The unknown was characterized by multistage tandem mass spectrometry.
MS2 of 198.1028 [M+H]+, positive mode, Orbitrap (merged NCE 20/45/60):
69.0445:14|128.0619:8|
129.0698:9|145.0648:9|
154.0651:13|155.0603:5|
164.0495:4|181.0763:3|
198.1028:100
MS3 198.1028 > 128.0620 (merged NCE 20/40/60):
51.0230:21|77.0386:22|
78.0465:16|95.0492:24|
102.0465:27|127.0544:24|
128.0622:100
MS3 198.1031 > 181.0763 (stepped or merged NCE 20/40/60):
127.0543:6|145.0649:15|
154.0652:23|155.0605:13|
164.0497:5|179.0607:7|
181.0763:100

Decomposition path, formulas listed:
C12H12N3+ -(H3N)-> C12H9N2+
- Neutral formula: C12H11N3
- Report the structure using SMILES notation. Nc1nccc(C=Cc2ccccc2)n1
